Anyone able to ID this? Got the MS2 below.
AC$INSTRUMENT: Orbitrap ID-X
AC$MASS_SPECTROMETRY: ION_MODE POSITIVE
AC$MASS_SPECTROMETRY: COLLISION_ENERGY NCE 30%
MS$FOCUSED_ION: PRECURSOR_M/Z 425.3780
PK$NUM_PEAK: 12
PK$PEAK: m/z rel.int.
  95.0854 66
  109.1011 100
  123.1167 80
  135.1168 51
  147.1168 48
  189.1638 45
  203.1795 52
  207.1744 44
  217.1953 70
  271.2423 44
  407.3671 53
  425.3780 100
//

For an [M+H-2H2O]+ ion, the uncharged species has mass 425.3780 + 35.0139 = 460.3919 Da.
Only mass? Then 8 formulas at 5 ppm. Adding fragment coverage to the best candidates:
C30H52O3 +0.5 ppm, 100%
C24H53N4O2P +2.7 ppm, 78%
C23H49FN6O2 +3.8 ppm, 78%
Checked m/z 407.3671 again - fits C30H47+ under C30H52O3, nothing fits under C24H53N4O2P.
Fragment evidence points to C30H52O3; deviation +0.5 ppm, 5 rings plus double bonds.
Fragment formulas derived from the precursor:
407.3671 C30H47+, loss of water (H2O)
217.1953 C16H25+, loss of C14H24O
203.1795 C15H23+, loss of C15H26O
135.1168 C10H15+, loss of C20H34O
123.1167 C9H15+, loss of C21H34O
109.1011 C8H13+, loss of C22H36O
95.0854 C7H11+, loss of C23H38O
Biosynthetic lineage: Terpenoids / Triterpenoids / Dammarane and Protostane triterpenoids
Which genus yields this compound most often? Betula
Thus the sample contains Protopanaxadiol (C30H52O3), drawn as C1CC(O)C(C)(C)C2CCC3(C)C(CC(O)C4C(C(C)(O)CCC=C(C)C)CCC43C)C12C.
